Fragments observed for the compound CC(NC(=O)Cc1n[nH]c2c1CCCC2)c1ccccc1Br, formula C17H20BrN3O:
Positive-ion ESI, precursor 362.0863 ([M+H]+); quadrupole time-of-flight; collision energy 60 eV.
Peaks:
182.981 (79) C8H8Br+, 163.087 (97) C9H11N2O+, 135.092 (1000) C8H11N2+, 108.081 (28), 107.061 (149) C6H7N2+, 104.063 (512) C8H8+, 103.055 (210) C8H7+, 91.055 (23) C7H7+, 78.047 (68) C6H6+, 77.039 (93) C6H5+
CCS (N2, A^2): 183.2
